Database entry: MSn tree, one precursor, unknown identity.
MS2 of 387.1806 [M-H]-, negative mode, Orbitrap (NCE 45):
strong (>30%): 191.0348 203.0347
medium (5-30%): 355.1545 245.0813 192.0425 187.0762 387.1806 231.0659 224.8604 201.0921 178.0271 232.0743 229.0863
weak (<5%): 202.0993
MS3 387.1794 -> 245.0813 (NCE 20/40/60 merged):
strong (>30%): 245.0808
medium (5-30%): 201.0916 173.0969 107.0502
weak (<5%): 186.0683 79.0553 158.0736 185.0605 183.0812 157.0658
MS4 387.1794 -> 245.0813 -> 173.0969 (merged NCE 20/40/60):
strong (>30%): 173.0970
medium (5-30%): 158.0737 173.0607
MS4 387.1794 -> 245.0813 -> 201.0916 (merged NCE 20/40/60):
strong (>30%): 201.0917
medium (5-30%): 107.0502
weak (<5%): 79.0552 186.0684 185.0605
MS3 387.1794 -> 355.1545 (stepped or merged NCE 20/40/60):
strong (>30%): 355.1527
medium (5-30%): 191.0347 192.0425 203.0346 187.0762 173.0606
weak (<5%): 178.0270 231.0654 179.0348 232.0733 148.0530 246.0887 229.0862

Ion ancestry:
C22H27O6- -(C8H14O2)-> C14H13O4- -(C2O3)-> C12H13O-
C22H27O6- -(C8H14O2)-> C14H13O4- -(CO2)-> C13H13O2-
C22H27O6- -(CH4O)-> C21H23O5-
1. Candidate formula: C22H28O6
2. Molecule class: Lipids and lipid-like molecules > Prenol lipids > Terpene lactones
3. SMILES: COc1c(C)c2c(c(O)c1CC=C(C)CCC=C(C)CCC(=O)O)C(=O)OC2
4. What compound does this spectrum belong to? Mycophenolic acid IV
